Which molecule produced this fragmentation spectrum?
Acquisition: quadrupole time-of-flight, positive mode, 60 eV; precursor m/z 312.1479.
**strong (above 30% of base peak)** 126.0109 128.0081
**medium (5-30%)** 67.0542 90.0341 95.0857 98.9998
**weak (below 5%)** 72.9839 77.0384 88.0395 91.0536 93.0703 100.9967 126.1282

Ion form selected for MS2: [M+H]+
Proposed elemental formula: C15H22ClN3O2
Compound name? 1-[(5-chloropyridin-2-yl)methyl]-3-[(2-hydroxycyclohexyl)methyl]-3-methylurea
Candidate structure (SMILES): CN(CC1CCCCC1O)C(=O)NCc1ccc(Cl)cn1
